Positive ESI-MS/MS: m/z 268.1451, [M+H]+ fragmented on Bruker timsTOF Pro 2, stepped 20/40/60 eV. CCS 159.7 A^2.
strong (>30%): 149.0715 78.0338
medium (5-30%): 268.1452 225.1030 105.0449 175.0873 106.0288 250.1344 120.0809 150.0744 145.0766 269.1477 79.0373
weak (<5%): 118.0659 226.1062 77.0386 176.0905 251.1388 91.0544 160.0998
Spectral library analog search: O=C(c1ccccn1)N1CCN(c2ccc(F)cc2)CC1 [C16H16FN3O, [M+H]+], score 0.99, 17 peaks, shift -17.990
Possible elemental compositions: C8H19ClFN7 (+1.4 ppm), C16H17N3O (+2.5 ppm), C8H21N5O3S (+4.9 ppm), C10H19F2N3O3 (-6.1 ppm), C12H23ClFNO2 (-8.7 ppm); 11 CHNOPSFCl formulas within 10 ppm
Chemical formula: C16H17N3O
Assign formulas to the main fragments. 225.1030 C14H13N2O+; 175.0873 C10H11N2O+; 149.0715 C8H9N2O+; 105.0449 C6H5N2+; 78.0338 C5H4N+
Loss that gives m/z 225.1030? C2H5N
Groups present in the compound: amide; aniline nitrogen; benzene ring; pyridine; piperazine
Which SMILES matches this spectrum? O=C(c1ccccn1)N1CCN(c2ccccc2)CC1
